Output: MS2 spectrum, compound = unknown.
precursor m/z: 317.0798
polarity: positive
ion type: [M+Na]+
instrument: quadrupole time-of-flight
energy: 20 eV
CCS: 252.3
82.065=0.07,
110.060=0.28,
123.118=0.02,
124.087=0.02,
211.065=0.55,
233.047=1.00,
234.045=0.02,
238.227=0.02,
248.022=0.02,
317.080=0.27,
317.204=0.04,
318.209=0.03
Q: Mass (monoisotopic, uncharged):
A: 294.0899
Q: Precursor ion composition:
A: C11H14N6NaO2S+
Q: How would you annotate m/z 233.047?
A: C8H10N4NaOS+
Q: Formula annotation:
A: C11H14N6O2S
Q: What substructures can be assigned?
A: amide, tertiary amine, pyrrolidine
Q: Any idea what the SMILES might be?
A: N(C(=O)CN1CCCC1c1noc(C)n1)c1nncs1
